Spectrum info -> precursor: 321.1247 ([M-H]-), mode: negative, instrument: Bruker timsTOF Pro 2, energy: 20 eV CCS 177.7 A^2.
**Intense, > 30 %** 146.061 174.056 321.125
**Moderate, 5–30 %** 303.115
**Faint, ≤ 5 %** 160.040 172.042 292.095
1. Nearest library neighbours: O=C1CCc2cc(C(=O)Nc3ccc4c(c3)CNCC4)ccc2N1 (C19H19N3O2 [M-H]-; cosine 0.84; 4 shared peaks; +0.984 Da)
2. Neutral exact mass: 322.1317
3. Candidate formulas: C19H18N2O3 (+0.7 ppm), C11H19F5N2O3 (+1.2 ppm), C11H22N4O5S (+2.7 ppm), C17H15FN6 (-7.0 ppm); 50 CHNOPSFCl formulas within 10 ppm
4. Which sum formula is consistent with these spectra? C19H18N2O3
5. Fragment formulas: 303.115 C19H15N2O2-; 174.056 C10H8NO2-; 172.042 C10H6NO2-; 146.061 C9H8NO-
6. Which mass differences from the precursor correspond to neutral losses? H2O (water) to 303.115
7. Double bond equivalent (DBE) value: 12
8. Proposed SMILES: O=C1NCC(C(=O)NC2c3ccccc3CC2O)c2ccccc21
